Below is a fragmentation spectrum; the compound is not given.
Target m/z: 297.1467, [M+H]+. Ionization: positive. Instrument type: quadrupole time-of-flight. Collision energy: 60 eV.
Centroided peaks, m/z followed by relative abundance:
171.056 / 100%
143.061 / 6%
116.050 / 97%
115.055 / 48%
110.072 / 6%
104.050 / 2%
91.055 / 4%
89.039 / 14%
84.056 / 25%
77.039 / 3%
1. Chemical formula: C15H16N6O
2. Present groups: amide; benzene ring; pyrazole
3. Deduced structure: CC(NC(=O)c1cc(-c2ccccc2)[nH]n1)c1nncn1C
